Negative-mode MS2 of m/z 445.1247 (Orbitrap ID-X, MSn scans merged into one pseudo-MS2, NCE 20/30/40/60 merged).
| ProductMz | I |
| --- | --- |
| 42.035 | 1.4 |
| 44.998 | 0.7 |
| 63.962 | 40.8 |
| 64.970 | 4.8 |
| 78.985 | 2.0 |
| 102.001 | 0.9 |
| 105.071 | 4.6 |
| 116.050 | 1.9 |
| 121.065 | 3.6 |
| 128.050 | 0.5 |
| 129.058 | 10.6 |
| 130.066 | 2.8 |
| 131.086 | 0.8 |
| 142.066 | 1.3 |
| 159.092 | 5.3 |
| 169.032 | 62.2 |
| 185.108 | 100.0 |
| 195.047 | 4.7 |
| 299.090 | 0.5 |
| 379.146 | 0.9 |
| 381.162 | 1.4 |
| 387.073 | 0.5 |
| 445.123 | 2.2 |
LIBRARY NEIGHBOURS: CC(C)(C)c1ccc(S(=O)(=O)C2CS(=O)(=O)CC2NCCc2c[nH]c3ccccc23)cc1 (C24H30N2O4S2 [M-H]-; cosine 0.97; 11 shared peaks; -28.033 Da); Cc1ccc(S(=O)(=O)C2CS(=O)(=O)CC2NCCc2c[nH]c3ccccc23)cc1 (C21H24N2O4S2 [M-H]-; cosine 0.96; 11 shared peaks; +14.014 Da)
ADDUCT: [M-H]-
FORMULA: C22H26N2O4S2
SMILES: CCc1ccc(S(=O)(=O)C2CS(=O)(=O)CC2NCCc2c[nH]c3ccccc23)cc1
